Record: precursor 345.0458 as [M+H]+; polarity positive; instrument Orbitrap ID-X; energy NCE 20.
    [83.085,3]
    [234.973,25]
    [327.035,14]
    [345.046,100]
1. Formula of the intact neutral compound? C13H17IN2O
2. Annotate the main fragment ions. 327.035 C13H16IN2+, 234.973 C6H8IN2+
3. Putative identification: N-(5-iodo-6-methylpyridin-2-yl)cyclohexanecarboxamide
4. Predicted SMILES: Cc1nc(NC(=O)C2CCCCC2)ccc1I
